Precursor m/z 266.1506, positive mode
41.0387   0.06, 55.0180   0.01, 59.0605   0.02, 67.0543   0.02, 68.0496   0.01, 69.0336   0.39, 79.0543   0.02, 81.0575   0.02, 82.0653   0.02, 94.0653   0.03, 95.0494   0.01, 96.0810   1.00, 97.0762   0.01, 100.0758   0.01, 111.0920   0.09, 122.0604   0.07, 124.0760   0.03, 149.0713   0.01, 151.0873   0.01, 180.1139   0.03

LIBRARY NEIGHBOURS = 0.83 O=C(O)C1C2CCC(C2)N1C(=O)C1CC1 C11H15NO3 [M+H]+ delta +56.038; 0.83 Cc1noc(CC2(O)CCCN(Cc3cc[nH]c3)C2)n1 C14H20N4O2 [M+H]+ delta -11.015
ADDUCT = [M+H]+
FORMULA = C13H19N3O3
SMILES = Cc1noc(CC2(O)CCCN(C(=O)C3CC3)C2)n1
INSTRUMENT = Orbitrap ID-X
COLLISION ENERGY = NCE 60%
